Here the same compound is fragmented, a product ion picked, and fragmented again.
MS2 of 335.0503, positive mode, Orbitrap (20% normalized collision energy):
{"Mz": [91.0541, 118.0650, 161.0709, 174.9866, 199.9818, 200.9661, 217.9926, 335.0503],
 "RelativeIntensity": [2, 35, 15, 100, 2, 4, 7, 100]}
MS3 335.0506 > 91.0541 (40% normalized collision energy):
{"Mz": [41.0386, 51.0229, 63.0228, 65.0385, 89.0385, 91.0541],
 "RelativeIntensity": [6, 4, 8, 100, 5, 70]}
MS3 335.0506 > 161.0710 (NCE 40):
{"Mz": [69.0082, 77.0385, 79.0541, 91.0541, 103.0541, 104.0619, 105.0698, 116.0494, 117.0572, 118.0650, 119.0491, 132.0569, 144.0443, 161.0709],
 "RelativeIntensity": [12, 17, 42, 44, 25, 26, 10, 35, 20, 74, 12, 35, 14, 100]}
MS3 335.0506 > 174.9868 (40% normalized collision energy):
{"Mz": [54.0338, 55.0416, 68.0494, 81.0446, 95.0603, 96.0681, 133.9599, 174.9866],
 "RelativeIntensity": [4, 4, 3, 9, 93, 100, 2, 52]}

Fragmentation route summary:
C14H16BrN4O+ -(C7H9BrN4O)-> C7H7+
C14H16BrN4O+ -(C5H7BrN2)-> C9H9N2O+
C14H16BrN4O+ -(C9H8N2O)-> C5H8BrN2+
Q: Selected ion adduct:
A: [M+H]+
Q: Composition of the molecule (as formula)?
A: C14H15BrN4O
Q: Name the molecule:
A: 4-bromo-1,3-dimethyl-N'-(2-methylbenzylidene)-1H-pyrazole-5-carbohydrazide
Q: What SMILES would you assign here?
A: N(=Cc1ccccc1C)NC(=O)c1c(Br)c(C)nn1C
